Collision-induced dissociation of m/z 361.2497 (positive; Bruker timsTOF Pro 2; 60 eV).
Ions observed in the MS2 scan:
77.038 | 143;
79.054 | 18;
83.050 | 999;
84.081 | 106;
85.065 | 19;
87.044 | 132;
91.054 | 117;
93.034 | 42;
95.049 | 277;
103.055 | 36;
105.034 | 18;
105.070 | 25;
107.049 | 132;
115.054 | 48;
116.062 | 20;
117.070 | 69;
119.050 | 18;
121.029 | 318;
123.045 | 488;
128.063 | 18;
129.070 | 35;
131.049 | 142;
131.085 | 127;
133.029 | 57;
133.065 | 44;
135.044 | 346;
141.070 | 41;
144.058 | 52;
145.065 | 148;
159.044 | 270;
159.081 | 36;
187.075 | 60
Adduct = [M+H]+
Formula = C21H32N2O3
Smiles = C1CN(C(C)(C)C)CCC1NC(=O)c1ccccc1OCC1CCCO1
Name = N-(1-tert-butylpiperidin-4-yl)-2-[(oxolan-2-yl)methoxy]benzamide
